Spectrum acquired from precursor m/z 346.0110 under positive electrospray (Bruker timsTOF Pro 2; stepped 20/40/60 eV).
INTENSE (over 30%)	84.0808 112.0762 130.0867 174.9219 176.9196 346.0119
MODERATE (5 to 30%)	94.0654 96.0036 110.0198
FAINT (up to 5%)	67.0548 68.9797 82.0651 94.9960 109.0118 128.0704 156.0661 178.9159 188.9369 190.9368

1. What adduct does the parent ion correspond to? [M+H]+
2. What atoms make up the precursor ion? C13H17BrNO3S+
3. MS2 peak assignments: 174.9219 C5H4BrS+; 156.0661 C7H10NO3+; 130.0867 C6H12NO2+; 112.0762 C6H10NO+; 110.0198 C6H6S+; 96.0036 C5H4S+; 94.0654 C6H8N+; 84.0808 C5H10N+
4. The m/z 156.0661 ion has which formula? C7H10NO3+
5. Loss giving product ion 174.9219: C8H13NO3
6. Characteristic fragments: 84.0808 = tetrahydropyridinium (piperidine type)
7. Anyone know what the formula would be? C13H16BrNO3S
8. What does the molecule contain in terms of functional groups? carboxylic acid; amide; piperidine; thiophene; aryl bromide
9. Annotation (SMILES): O=C(O)C1CCN(C(=O)CCc2cc(Br)cs2)CC1
